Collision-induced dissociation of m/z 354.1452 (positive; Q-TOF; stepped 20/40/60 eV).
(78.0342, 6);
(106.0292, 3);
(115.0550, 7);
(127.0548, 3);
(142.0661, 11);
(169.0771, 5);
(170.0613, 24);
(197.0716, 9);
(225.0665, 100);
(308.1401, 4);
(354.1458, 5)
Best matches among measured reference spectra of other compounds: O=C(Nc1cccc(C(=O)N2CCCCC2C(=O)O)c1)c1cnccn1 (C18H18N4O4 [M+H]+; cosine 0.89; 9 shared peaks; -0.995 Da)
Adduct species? [M+H]+
Give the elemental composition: C19H19N3O4
What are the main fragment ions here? 308.1401 C18H18N3O2+; 225.0665 C13H9N2O2+; 197.0716 C12H9N2O+; 170.0613 C11H8NO+; 169.0771 C11H9N2+; 142.0661 C10H8N+; 106.0292 C6H4NO+; 78.0342 C5H4N+
Suggested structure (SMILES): O=C(Nc1cccc(C(=O)N2CCCCC2C(=O)O)c1)c1ccccn1
What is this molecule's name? 1-[3-(pyridine-2-amido)benzoyl]piperidine-2-carboxylic acid
